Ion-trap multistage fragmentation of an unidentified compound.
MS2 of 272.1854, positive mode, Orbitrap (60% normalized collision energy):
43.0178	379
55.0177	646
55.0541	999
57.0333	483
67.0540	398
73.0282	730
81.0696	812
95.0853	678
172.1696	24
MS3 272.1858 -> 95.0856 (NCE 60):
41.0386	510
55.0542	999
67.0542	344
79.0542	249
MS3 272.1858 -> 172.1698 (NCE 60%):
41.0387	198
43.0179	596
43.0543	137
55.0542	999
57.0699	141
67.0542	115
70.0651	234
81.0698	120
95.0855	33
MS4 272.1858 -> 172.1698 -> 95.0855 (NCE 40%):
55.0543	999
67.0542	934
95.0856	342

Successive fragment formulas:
C14H26NO4+ -(C7H15NO4)-> C7H11+
C14H26NO4+ -(C4H4O3)-> C10H22NO+ -(C3H11NO)-> C7H11+
Which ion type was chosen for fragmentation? [M+H]+
Provide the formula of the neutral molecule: C14H25NO4
Which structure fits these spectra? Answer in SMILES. CCCCCCCC(=O)C(C)NC(=O)CCC(=O)O
